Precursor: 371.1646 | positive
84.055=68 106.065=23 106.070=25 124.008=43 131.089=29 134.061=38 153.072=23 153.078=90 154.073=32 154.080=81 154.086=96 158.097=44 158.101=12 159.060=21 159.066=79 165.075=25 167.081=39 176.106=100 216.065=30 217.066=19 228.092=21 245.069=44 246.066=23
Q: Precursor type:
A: [M+H]+
Q: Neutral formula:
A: C17H26N2O5S
Q: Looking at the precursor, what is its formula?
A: C17H27N2O5S+
Q: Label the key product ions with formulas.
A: 176.106 C11H14NO+, 158.097 C11H12N+, 134.061 C8H8NO+, 106.070 C4H12NS+, 106.065 C7H8N+
Q: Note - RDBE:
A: 6
Q: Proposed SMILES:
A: N(c1ccc(CC(CC)C(=O)O)cc1)S(=O)(=O)N1CCC(OC)CC1
Q: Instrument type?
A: Bruker timsTOF Pro 2
Q: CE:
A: 40 eV
